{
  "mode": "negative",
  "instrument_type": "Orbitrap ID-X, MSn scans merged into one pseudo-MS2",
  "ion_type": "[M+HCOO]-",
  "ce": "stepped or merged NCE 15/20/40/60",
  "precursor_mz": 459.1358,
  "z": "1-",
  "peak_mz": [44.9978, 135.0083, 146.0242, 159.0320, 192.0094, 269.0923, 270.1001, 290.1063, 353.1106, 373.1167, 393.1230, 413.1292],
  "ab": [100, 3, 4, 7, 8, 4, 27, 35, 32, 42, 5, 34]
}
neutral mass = 414.1378
formula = C17H20F6N2O3
fragments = 413.1292 C17H19F6N2O3-; 393.1230 C17H18F5N2O3-; 373.1167 C17H17F4N2O3-; 353.1106 C15H15F6N2O-
groups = amide, secondary amine, benzene ring, piperidine, trifluoromethyl
smiles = O=C(NCC1CCCCN1)c1cc(OCC(F)(F)F)ccc1OCC(F)(F)F
name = flecainide
